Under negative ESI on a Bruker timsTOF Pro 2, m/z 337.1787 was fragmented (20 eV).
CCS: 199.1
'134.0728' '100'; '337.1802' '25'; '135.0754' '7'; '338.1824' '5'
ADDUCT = [M-H]-
NEUTRAL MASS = 338.1855
CANDIDATE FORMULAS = C18H22N6O (+1.4 ppm), C13H28FN4O3P (-6.9 ppm), C15H26N6OS (-8.6 ppm), C17H29F3OS (-9.3 ppm); 37 CHNOPSFCl formulas within 10 ppm
FORMULA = C18H22N6O
SMILES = O=C(NCc1ccc(N2CCCC2)nc1)Nc1cnc(C2CC2)nc1
NAME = 1-(2-cyclopropylpyrimidin-5-yl)-3-{[6-(pyrrolidin-1-yl)pyridin-3-yl]methyl}urea
